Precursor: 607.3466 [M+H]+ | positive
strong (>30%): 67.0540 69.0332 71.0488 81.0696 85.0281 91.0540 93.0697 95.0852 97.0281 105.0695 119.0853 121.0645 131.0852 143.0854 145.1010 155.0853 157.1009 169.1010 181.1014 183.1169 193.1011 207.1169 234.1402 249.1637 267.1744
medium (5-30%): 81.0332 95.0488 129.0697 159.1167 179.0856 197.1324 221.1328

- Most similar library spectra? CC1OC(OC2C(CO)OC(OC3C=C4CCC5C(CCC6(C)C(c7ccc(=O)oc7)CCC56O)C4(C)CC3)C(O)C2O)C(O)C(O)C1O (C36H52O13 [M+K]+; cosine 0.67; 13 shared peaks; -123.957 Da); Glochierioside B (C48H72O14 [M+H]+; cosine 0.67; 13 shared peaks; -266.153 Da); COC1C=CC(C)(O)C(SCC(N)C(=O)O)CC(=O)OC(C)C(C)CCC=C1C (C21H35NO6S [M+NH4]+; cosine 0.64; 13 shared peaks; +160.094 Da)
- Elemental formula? C33H50O10
- PRECURSOR_FORMULA: C33H51O10+
- Compound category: Lipids and lipid-like molecules > Steroids and steroid derivatives > Steroidal glycosides
- Natural-product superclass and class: Terpenoids > Steroids > Ergostane steroids
- Which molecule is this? (1beta,3beta,9xi,11alpha,14xi)-1,3,11-Trihydroxyfurosta-5,20(22),25-trien-27-yl beta-D-glucopyranoside
- Elucidated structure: C=C(CCC1=C(C)C2C(CC3C4CC=C5CC(O)CC(O)C5(C)C4C(O)CC32C)O1)COC1OC(CO)C(O)C(O)C1O
- Known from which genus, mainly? Helleborus
- MS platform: Orbitrap ID-X
- Collision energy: NCE 60
